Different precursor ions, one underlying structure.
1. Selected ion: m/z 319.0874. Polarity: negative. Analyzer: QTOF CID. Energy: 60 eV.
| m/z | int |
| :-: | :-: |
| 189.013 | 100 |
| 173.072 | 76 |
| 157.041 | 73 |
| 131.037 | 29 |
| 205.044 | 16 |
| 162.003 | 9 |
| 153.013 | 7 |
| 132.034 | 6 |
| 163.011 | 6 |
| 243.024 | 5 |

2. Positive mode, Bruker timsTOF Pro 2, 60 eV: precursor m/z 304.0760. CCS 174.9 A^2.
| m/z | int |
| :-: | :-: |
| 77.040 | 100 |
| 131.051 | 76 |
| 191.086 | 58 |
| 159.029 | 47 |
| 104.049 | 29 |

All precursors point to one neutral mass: 320.0947 from 319.0874 as [M-H]-, 320.0953 from 304.0760 as [M+H-NH3]+.
1. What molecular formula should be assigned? C14H16N4O3S
2. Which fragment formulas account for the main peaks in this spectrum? from the [M+H-NH3]+ precursor, 77.040 C6H5+
3. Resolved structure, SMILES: COc1cccc(-n2ccnc2SCCC(=O)NC(N)=O)c1
